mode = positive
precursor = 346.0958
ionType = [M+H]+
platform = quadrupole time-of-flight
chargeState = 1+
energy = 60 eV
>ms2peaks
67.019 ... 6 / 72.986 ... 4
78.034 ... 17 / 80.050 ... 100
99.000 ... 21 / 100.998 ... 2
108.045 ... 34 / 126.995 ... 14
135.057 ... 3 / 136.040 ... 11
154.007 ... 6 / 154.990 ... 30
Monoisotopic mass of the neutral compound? 345.0880
Proposed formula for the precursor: C17H17ClN3O3+
What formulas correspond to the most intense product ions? 154.007 C7H5ClNO+, 136.040 C7H6NO2+, 108.045 C6H6NO+, 80.050 C5H6N+, 78.034 C5H4N+, 67.019 C4H3O+
Label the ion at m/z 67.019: C4H3O+
Fragment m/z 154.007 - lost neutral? C10H12N2O2
What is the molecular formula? C17H16ClN3O3
What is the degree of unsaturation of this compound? 11
Which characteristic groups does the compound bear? amide, benzene ring, pyridine, aryl chloride
Identity: N-[3-chloro-4-(cyclopropylcarbamoyl)phenyl]-1-methyl-2-oxo-1,2-dihydropyridine-4-carboxamide
Give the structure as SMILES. Cn1ccc(C(=O)Nc2ccc(C(=O)NC3CC3)c(Cl)c2)cc1=O
